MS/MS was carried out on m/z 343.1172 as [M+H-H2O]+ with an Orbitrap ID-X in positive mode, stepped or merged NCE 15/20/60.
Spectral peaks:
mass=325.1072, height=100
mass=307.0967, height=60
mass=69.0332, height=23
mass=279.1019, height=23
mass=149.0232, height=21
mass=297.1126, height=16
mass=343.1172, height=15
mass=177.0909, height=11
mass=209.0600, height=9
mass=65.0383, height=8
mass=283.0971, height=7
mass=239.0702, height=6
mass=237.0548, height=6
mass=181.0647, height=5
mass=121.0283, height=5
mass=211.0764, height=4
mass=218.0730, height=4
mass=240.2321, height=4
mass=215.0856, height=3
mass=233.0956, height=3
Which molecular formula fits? C19H20O7. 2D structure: CC1CC(=O)C2C(O)(C1)CC(O)C13OC21C(=O)c1cccc(O)c1C3O.
